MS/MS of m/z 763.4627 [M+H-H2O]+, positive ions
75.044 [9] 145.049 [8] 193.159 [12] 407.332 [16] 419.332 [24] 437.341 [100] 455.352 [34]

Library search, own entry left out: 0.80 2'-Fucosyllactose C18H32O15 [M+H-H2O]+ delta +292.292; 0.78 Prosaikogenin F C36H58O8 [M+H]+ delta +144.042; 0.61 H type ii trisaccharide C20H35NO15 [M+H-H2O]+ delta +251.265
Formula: C42H68O13
For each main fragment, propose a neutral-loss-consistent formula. 455.352 C30H47O3+; 437.341 C30H45O2+; 419.332 C30H43O+
Rings/DBs: 9
Can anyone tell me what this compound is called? saikosaponin B
Putative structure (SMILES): CC1OC(OC2CCC3(C)C(CCC4(C)C3C=CC3=C5CC(C)(C)CCC5(CO)C(O)CC34C)C2(C)CO)C(O)C(OC2OC(CO)C(O)C(O)C2O)C1O
Instrument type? Orbitrap ID-X
Collision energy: 15% (normalized)
